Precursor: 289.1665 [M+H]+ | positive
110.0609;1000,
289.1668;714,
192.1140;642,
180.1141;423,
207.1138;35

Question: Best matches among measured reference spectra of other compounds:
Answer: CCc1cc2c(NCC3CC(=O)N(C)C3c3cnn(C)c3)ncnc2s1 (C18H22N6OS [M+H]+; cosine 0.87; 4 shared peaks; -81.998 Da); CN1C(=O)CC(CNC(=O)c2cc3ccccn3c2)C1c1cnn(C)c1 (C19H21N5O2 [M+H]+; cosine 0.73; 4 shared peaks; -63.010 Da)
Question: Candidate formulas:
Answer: C15H20N4O2 (+2.1 ppm), C15H28OS2 (+3.7 ppm), C10H21ClN8 (+5.0 ppm), C10H20F4N4O (+6.6 ppm), C12H24N4O2S (-9.6 ppm); 15 CHNOPSFCl formulas within 10 ppm
Question: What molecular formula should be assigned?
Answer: C15H20N4O2
Question: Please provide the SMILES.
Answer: o1c(CN2CCC(c3nc(C4CC4)no3)C2)nc(C)c1C
Question: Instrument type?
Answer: Bruker timsTOF Pro 2
Question: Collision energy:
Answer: 20 eV
Question: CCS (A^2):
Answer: 166.7
